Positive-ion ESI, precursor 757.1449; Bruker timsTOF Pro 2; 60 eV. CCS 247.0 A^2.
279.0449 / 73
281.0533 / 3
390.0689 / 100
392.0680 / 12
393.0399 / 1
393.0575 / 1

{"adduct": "[2M+Na]+", "neutral_mass": "367.0791", "formula": "C19H14FN3O2S", "name": "3-({2-[(4-fluorophenoxy)methyl]-1,3-thiazol-4-yl}methyl)-3,4-dihydroquinazolin-4-one", "smiles": "O=c1c2ccccc2ncn1Cc1csc(COc2ccc(F)cc2)n1"}
